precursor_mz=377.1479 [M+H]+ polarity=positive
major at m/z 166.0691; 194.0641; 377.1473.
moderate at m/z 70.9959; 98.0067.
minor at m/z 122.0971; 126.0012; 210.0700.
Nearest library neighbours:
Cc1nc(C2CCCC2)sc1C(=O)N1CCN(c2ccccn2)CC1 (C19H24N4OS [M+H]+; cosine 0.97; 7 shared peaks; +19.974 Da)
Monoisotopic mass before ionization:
376.1392
Possible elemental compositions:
C12H22Cl2N10 (+0.1 ppm), C18H24N4OS2 (+3.9 ppm), C22H20N2O4 (-4.5 ppm), C20H25ClN2OS (+8.0 ppm), C14H24F4N2O3S (-10.0 ppm); 114 CHNOPSFCl formulas within 10 ppm
Which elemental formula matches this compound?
C18H24N4OS2
Neutral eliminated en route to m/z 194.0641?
C8H13N3S
Structure, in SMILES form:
Cc1csc(N2CCN(C(=O)c3sc(C4CCCC4)nc3C)CC2)n1
Which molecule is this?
1-(2-cyclopentyl-4-methyl-1,3-thiazole-5-carbonyl)-4-(4-methyl-1,3-thiazol-2-yl)piperazine
Instrument:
Bruker timsTOF Pro 2
Energy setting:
stepped 20/40/60 eV
Collision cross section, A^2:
194.5
